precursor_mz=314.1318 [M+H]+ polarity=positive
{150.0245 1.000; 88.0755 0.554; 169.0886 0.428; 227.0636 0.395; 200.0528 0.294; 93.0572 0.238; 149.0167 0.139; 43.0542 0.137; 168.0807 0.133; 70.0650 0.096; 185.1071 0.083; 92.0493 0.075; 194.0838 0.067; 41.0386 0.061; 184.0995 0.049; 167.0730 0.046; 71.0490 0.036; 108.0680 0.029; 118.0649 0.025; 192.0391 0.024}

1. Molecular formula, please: C17H19N3OS
2. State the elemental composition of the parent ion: C17H20N3OS+
3. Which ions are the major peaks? 227.0636 C13H11N2S+, 169.0886 C12H11N+, 168.0807 C12H10N+, 150.0245 C7H6N2S+, 149.0167 C7H5N2S+, 93.0572 C6H7N+, 88.0755 C4H10NO+, 43.0542 C3H7+
4. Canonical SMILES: CC(C)C(=O)NC(=S)Nc1ccc(Nc2ccccc2)cc1
5. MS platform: Orbitrap ID-X
6. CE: NCE 60
